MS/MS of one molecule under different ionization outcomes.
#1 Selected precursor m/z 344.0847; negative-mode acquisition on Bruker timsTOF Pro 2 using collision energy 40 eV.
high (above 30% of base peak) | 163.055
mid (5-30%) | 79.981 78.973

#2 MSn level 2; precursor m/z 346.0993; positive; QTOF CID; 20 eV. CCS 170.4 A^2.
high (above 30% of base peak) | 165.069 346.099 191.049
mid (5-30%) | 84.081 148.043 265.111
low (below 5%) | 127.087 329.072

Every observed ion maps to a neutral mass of 345.0920 from 344.0847 as [M-H]-, 345.0920 from 346.0993 as [M+H]+.
formula: C14H20ClN3O3S
fragments: from the [M-H]- precursor, 163.055 C5H11N2O2S-; 79.981 H2NO2S-; 78.973 HNO2S-
smiles: NS(=O)(=O)C1CCCN(C(=O)NCCc2cccc(Cl)c2)C1
